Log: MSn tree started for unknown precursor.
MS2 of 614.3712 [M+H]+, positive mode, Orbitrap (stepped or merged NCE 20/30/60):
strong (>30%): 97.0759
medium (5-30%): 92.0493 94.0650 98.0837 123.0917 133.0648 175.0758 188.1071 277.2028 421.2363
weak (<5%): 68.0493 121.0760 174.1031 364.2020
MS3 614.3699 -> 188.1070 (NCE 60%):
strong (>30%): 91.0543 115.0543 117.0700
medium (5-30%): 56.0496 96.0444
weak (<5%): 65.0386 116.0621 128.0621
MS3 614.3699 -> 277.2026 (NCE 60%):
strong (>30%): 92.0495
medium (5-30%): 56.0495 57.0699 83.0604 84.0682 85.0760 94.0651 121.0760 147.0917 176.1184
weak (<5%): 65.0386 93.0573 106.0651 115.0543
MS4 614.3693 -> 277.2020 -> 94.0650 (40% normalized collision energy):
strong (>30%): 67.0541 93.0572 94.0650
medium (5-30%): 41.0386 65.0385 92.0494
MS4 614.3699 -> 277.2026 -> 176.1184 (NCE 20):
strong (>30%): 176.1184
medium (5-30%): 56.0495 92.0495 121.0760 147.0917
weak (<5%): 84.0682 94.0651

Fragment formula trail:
C36H48N5O4+ -(C24H34N4O3)-> C12H14NO+
C36H48N5O4+ -(C21H23NO3)-> C15H25N4O+ -(C9H17N3O)-> C6H8N+
C36H48N5O4+ -(C21H23NO3)-> C15H25N4O+ -(C5H11NO)-> C10H14N3+
1. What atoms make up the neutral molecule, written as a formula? C36H47N5O4
2. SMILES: CC(C)(C)NC(=O)C1CN(Cc2cccnc2)CCN1CC(O)CC(Cc1ccccc1)C(=O)NC1c2ccccc2CC1O
3. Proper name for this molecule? indinavir
